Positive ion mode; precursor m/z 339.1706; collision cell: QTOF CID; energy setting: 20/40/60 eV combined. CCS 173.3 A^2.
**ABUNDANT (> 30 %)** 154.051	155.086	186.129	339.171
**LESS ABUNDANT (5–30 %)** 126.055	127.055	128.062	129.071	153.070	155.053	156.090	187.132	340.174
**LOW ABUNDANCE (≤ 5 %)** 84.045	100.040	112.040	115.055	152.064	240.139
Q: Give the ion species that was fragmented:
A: [M+H]+
Q: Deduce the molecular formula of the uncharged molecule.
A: C20H22N2O3
Q: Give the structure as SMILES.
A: c1ccc2c(CCN(C)C(=O)CCN3C(=O)CCC3=O)cccc2c1
